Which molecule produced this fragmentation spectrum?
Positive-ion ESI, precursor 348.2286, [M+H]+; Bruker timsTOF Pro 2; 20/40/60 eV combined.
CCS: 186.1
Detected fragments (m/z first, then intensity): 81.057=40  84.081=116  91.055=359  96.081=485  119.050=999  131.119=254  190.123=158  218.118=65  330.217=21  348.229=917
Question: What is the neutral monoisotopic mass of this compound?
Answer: 347.2209
Question: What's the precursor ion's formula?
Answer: C19H30N3O3+
Question: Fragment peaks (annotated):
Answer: 119.050 C8H7O+; 96.081 C6H10N+; 91.055 C7H7+
Question: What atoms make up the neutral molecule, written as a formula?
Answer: C19H29N3O3
Question: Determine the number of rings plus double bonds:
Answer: 7
Question: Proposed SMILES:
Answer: Cc1cccc(C(=O)NC(C(=O)NCC2(O)CCN(C)C2)C(C)C)c1
Question: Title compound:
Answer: N-[(3-hydroxy-1-methylpyrrolidin-3-yl)methyl]-3-methyl-2-[(3-methylphenyl)formamido]butanamide
